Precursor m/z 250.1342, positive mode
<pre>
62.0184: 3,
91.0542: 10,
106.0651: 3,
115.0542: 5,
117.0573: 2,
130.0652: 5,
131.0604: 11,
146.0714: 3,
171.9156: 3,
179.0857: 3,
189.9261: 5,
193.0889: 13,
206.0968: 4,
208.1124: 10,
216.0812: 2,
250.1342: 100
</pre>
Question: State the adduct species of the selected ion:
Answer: [M+H]+
Question: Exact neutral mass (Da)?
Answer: 249.1266
Question: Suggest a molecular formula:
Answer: C16H15N3
Question: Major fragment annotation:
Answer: 208.1124 C15H14N+; 206.0968 C15H12N+; 193.0889 C14H11N+; 146.0714 C8H8N3+; 131.0604 C8H7N2+; 130.0652 C9H8N+; 115.0542 C9H7+; 91.0542 C7H7+
Question: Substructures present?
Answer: aniline nitrogen, guanidine, benzene ring
Question: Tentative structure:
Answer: C1(N)=NCC2c3ccccc3Cc3ccccc3N12
Question: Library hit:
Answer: epinastine
Question: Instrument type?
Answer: Orbitrap ID-X
Question: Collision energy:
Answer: stepped or merged NCE 20/60
